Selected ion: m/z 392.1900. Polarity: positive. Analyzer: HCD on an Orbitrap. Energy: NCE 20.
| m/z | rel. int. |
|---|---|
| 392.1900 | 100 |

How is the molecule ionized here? [M+H]+. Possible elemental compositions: C21H27ClFN3O (+0.1 ppm), C19H23F2N5O2 (+1.9 ppm), C11H30FN7O3S2 (-2.1 ppm), C11H28ClF2N9S (-4.5 ppm); 38 CHNOPSFCl formulas within 5 ppm. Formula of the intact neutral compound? C19H23F2N5O2.
